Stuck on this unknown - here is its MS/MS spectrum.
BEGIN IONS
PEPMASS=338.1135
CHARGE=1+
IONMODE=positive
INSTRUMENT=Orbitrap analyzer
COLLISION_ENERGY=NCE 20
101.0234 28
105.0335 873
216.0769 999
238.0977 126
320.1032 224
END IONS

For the [M+H]+ case the neutral comes to 338.1135 - 1.0073 = 337.1062 Da.
Of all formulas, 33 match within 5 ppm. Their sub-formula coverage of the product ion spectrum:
C18H15N3O4 -0.1 ppm, 100%
C9H17FN7O4P -0.4 ppm, 100%
C16H17F2N3OS +0.5 ppm, 100%
C10H19N5O6S +1.8 ppm, 100%
C12H16N7O3P +3.0 ppm, 100%
Parsimony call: C18H15N3O4 (-0.1 ppm, RDBE 13) beats C10H19N5O6S, which covers the fragments equally but needs more heteroatom kinds.
Proposed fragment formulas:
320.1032 C18H14N3O3+, loss of water (H2O)
238.0977 C14H12N3O+, loss of C4H4O3
216.0769 C11H10N3O2+, loss of C7H6O2
105.0335 C7H5O+, loss of C11H11N3O3; benzoyl
The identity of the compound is O=C(O)CCC(=O)Nc1ccc2c(cnn2C(=O)c2ccccc2)c1, formula C18H15N3O4.
